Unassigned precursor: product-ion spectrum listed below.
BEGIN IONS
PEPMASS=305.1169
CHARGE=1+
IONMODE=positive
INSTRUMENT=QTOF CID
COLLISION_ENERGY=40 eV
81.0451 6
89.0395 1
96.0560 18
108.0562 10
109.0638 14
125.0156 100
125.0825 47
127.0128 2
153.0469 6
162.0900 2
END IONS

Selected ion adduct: [M+H]+. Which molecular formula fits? C15H17ClN4O. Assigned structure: CC(Cc1ccc(Cl)cc1)C(=O)NCc1nccc(N)n1.
